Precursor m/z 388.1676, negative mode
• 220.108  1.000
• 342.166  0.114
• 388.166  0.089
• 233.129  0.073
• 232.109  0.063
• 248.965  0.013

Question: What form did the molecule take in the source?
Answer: [M+HCOO]-
Question: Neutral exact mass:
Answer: 343.1696
Question: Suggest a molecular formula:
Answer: C19H22FN3O2
Question: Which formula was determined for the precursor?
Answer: C20H23FN3O4-
Question: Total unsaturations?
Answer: 10
Question: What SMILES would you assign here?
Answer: N(CCc1cccc(F)c1)C(=O)NCc1ccc(C(=O)NCC)cc1
Question: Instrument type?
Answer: Bruker timsTOF Pro 2
Question: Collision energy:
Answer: 20 eV
Question: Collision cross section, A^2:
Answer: 196.4
